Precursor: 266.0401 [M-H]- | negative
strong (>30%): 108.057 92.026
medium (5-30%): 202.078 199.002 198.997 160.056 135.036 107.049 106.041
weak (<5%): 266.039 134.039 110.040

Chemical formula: C11H10FN3O2S
What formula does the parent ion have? C11H9FN3O2S-
Index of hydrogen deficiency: 8
Structure, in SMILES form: Cc1ccnc(NS(=O)(=O)c2ccc(F)cc2)n1
Instrument: Bruker timsTOF Pro 2
Collision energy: 40 eV
CCS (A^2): 154.6
